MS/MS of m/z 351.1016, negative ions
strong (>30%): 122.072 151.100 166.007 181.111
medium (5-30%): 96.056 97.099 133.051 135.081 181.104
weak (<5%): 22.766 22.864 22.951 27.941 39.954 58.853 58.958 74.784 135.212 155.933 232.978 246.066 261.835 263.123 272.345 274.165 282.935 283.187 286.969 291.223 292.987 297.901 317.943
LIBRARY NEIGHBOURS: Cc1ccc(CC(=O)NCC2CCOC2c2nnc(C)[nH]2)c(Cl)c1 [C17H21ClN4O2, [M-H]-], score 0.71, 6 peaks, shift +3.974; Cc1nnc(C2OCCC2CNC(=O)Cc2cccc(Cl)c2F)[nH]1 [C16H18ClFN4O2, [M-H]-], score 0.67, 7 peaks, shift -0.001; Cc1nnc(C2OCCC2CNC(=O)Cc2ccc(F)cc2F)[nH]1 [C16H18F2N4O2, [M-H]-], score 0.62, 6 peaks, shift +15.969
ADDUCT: [M-H]-
CANDIDATE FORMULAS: C8H22ClFN6O4S (-2.0 ppm), C16H17F5O3 (-2.6 ppm), C9H23ClFN4O5P (+2.9 ppm), C16H18ClFN4O2 (-3.8 ppm), C14H19F3N2O3S (+5.8 ppm); 99 CHNOPSFCl formulas within 10 ppm
FORMULA: C16H18ClFN4O2
PRECURSOR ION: C16H17ClFN4O2-
SMILES: Cc1nnc(C2OCCC2CNC(=O)Cc2c(F)cccc2Cl)[nH]1
INSTRUMENT: Bruker timsTOF Pro 2
COLLISION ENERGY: 60 eV
CCS: 190.7
